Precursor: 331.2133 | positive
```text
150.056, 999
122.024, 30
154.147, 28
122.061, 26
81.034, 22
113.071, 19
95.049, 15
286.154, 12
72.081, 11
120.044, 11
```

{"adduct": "[M+H]+", "neutral_mass": "330.2056", "candidate_formulas": "C18H26N4O2 (+1.4 ppm), C15H27FN4O3 (-2.1 ppm), C13H26F4N4O (+5.3 ppm); 20 CHNOPSFCl formulas within 10 ppm", "formula": "C18H26N4O2", "smiles": "c1ccn(Cc2ccc(C(=O)N(CCN(C)C)C3CCCC3)o2)n1", "instrument": "Bruker timsTOF Pro 2", "collision_energy": "40 eV", "ccs": "179.7"}
